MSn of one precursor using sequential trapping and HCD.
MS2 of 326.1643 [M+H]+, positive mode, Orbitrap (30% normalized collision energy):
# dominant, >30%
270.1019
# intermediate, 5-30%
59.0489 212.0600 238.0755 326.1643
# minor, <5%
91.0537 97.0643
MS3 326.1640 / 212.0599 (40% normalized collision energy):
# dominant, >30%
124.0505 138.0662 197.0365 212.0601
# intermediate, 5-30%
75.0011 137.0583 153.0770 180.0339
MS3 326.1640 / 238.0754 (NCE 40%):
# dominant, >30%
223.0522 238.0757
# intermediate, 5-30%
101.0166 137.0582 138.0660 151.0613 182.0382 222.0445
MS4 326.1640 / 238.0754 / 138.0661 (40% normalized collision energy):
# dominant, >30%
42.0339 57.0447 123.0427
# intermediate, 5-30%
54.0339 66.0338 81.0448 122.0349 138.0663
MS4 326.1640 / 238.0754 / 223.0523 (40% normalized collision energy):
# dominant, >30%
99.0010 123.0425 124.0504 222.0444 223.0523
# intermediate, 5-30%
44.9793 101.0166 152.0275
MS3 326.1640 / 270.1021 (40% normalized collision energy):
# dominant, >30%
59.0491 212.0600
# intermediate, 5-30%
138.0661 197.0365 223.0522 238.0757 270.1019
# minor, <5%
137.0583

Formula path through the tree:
C14H24N5O2S+, minus C7H14O gives C7H10N5OS+
C14H24N5O2S+, minus C5H12O gives C9H12N5OS+, minus CH3 gives C8H9N5OS+
C14H24N5O2S+, minus C4H8 gives C10H16N5O2S+
- MolecularFormula: C14H23N5O2S
- Molecular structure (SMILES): c1(-c2cn(C)nc2OC)nnc(SC(C)CC)n1CCOC
